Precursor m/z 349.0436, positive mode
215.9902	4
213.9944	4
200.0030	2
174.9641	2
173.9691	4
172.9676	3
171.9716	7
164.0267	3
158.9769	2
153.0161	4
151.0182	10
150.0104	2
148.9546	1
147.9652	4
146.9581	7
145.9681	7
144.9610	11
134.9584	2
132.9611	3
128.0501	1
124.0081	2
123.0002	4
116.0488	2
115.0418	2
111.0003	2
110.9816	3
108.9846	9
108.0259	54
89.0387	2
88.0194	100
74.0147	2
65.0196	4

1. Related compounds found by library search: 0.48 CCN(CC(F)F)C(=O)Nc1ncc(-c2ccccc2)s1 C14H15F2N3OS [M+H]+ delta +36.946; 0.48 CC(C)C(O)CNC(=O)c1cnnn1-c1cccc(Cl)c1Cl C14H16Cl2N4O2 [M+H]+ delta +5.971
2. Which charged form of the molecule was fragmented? [M+H]+
3. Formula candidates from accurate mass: C13H12Cl2F2N4O (+2.0 ppm), C14H12F4N2S2 (-4.3 ppm), C17H14FO3PS (-6.3 ppm), C13H16O7S2 (+7.4 ppm), C12H3F3N8O2 (+9.2 ppm); 139 CHNOPSFCl formulas within 10 ppm
4. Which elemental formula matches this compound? C13H12Cl2F2N4O
5. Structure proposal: CCN(CC(F)F)C(=O)c1cnnn1-c1cccc(Cl)c1Cl
6. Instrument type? Bruker timsTOF Pro 2
7. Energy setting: 60 eV
8. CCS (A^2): 167.9
